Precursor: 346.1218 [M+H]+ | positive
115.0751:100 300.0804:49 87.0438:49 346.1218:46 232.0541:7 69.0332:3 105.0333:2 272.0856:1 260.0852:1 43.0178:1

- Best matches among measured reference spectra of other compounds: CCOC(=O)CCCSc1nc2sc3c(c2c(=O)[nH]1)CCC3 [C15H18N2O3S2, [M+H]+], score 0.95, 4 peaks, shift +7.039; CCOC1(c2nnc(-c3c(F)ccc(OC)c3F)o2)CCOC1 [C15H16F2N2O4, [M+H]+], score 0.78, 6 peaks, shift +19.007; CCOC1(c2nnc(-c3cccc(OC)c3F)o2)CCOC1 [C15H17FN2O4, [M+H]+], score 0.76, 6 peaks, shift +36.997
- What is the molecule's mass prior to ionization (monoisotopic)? 345.1147
- Formula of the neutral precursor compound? C17H19N3O3S
- Formula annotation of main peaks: 300.0804 C15H14N3O2S+, 232.0541 C11H10N3OS+, 115.0751 C6H11O2+, 87.0438 C4H7O2+, 69.0332 C4H5O+
- Which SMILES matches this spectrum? CCOC(=O)CCCSc1ccc(NC(=O)c2ccccc2)nn1
- Which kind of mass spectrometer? Orbitrap ID-X
- Collision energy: NCE 20
